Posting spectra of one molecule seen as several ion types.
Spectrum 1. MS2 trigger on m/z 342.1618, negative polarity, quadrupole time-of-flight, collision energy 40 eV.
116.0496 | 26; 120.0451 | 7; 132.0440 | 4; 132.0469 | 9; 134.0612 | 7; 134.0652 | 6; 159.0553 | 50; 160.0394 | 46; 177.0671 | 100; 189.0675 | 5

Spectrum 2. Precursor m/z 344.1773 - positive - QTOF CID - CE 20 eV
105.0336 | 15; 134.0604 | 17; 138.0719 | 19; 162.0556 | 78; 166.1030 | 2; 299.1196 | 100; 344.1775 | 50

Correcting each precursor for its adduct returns 343.1691 from 342.1618 as [M-H]-; 343.1700 from 344.1773 as [M+H]+.
- Give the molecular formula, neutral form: C19H22FN3O2
- Label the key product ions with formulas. from the [M-H]- precursor, 177.0671 C9H9N2O2-; 160.0394 C9H6NO2-; 159.0553 C9H7N2O-; 120.0451 C7H6NO-; 116.0496 C8H6N-
- Putative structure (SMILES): CN(C)C(CNC(=O)CNC(=O)c1ccccc1)c1cccc(F)c1
